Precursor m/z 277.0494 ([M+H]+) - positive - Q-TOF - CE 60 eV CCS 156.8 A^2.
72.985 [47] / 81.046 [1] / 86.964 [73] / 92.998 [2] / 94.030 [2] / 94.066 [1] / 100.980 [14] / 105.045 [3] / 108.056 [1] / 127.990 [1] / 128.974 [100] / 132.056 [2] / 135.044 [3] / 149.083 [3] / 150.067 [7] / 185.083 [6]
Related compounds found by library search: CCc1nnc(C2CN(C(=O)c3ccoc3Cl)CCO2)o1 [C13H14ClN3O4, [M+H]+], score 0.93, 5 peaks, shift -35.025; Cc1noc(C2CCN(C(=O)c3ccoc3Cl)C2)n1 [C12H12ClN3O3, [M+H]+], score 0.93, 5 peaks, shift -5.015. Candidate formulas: C17H8O4 (-0.5 ppm), C12H9ClN4O2 (+2.6 ppm), C8H13N4O3PS (-9.0 ppm), C13H4N6O2 (+9.2 ppm), C9H9FN2O7 (+9.9 ppm); 56 CHNOPSFCl formulas within 10 ppm. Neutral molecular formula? C12H9ClN4O2. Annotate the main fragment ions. 128.974 C5H2ClO2+, 100.980 C4H2ClO+, 72.985 C3H2Cl+. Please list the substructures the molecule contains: pyridine, furan, pyrazole, aryl chloride. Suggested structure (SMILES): Cn1[nH]cc2c(=NC(=O)c3ccoc3Cl)ccnc1-2.
